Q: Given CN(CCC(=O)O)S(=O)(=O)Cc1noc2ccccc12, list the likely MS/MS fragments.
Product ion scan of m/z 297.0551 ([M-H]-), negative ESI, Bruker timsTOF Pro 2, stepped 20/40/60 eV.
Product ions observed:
m/z	Height	annotation
90.035	3	C6H4N-
93.034	14
102.035	11	C7H4N-
102.056	56	C4H8NO2-
106.042	3
118.029	100	C7H4NO-
130.030	91	C8H4NO-
133.066	26
134.061	10	C8H8NO-
146.049	2
148.040	3
161.072	71
217.098	3
225.034	45	C9H9N2O3S-
233.093	7
297.054	10	C12H13N2O5S-
